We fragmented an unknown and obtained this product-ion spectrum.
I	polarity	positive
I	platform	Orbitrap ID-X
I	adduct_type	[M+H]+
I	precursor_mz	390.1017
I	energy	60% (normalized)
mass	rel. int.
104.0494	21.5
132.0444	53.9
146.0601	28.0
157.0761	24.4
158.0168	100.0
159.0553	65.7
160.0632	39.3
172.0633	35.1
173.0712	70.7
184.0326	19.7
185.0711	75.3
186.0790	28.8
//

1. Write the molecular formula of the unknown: C19H17ClFN3O3
2. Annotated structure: COCc1nc2cc(NC3CCN(c4ccc(F)c(Cl)c4)C3=O)ccc2o1
3. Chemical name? 1-(3-chloro-4-fluorophenyl)-3-{[2-(methoxymethyl)-1,3-benzoxazol-5-yl]amino}pyrrolidin-2-one
